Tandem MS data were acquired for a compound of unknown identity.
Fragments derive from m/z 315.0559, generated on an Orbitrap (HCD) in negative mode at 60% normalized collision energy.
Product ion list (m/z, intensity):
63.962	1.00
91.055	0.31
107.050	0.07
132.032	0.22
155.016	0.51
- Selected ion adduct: [M-H]-
- So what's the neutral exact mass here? 316.0630
- Proposed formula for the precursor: C14H11N4O3S-
- Major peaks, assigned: 63.962 O2S-
- Which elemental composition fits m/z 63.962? O2S-
- Loss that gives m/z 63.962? C14H11N4O
- Which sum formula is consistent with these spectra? C14H12N4O3S
- Count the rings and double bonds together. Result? 11
- Annotated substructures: sulfonamide, benzene ring
- Identify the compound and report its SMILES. Cc1ccc(S(=O)(=O)Nn2nnc3ccccc3c2=O)cc1
